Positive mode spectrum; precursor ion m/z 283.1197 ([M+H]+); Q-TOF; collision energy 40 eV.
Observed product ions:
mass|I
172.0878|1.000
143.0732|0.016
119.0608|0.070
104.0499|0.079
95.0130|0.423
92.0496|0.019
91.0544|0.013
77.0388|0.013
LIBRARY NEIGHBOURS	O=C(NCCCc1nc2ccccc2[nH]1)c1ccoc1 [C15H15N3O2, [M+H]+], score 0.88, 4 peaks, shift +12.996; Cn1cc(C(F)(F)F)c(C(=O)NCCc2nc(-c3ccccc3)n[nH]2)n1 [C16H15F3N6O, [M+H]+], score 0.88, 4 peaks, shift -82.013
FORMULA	C15H14N4O2
PRECURSOR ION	C15H15N4O2+
FRAGMENTS	172.0878 C10H10N3+, 95.0130 C5H3O2+
RDBE	11
GROUPS	amide, benzene ring, furan
SMILES	n1c(-c2ccccc2)n[nH]c1CCNC(=O)c1ccco1
